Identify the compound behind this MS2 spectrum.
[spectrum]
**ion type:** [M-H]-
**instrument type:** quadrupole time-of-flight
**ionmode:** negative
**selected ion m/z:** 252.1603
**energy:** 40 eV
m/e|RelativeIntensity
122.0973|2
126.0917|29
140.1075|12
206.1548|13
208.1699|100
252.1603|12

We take [M-H]-, so the intact neutral weighs 252.1603 + 1.0073 = 253.1676 Da.
Note: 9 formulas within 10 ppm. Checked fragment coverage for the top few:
C14H23NO3 -0.9 ppm, 100%
C8H24N5O2P +3.2 ppm, 99%
C7H20FN7O2 +5.2 ppm, 84%
C11H24FNO4 -5.4 ppm, 72%
Scoring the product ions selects C14H23NO3 (mass error -0.9 ppm, RDBE 4).
Proposed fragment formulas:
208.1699 C13H22NO-, loss of carbon dioxide (CO2)
206.1548 C13H20NO-, loss of formic acid (or H2O + CO) (CH2O2)
140.1075 C8H14NO-, loss of C6H8O2
126.0917 C7H12NO-, loss of C7H10O2
Bond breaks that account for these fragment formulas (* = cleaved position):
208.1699 *C1CCCC(C(=O)NC2CCCCC2)C1
206.1548 *C1CCCC(C(=O)NC2CCCCC2)C1
140.1075 *C(*)C(=O)NC1CCCCC1
126.0917 *C(=O)NC1CCCCC1
Answer: C14H23NO3, O=C(O)C1CCCC(C(=O)NC2CCCCC2)C1
